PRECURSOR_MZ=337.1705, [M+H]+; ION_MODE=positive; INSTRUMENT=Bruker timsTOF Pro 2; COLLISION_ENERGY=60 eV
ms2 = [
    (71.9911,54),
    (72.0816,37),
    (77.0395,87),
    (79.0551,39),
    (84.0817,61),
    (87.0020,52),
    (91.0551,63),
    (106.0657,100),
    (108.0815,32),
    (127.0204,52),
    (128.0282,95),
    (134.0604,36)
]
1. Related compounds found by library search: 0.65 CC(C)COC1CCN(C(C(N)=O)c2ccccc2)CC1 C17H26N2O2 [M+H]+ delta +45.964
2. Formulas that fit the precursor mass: C14H18F2N8 (+2.9 ppm), C15H26ClF5 (-3.3 ppm), C16H24N4O2S (+3.6 ppm); 40 CHNOPSFCl formulas within 10 ppm
3. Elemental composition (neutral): C16H24N4O2S
4. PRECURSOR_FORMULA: C16H25N4O2S+
5. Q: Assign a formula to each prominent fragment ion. 128.0282 C4H6N3S+, 106.0657 C7H8N+, 91.0551 C7H7+, 87.0020 C2H3N2S+, 84.0817 C5H10N+, 79.0551 C6H7+, 77.0395 C6H5+, 72.0816 C4H10N+
6. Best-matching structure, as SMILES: COCc1nsc(N2CCC3(CC2)CC3C(=O)N2CCCC2)n1
